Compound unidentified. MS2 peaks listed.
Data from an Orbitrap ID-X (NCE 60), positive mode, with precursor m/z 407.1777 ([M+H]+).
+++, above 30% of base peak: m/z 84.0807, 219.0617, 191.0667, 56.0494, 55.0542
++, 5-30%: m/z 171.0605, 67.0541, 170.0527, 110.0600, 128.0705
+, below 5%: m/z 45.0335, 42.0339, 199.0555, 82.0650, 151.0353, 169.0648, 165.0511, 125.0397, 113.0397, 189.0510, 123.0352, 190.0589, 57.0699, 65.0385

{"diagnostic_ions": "84.0807 = tetrahydropyridinium (piperidine type)", "formula": "C21H24F2N2O4", "rdbe": "10", "groups": "alcohol, urea, benzene ring, piperidine, aryl fluoride", "smiles": "O=C(NCc1ccc(Oc2ccccc2F)c(F)c1)N1CCC(OCCO)CC1"}
